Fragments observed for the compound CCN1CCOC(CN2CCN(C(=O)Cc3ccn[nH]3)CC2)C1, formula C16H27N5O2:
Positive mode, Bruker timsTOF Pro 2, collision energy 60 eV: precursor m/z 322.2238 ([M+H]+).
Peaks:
70.066: 9 <C4H8N+>; 81.046: 100 <C4H5N2+>; 84.082: 21 <C5H10N+>; 86.097: 39 <C5H12N+>; 99.093: 19 <C5H11N2+>; 100.076: 9 <C5H10NO+>; 102.092: 11 <C5H12NO+>; 128.107: 25 <C7H14NO+>
Ion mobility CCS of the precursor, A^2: 173.0
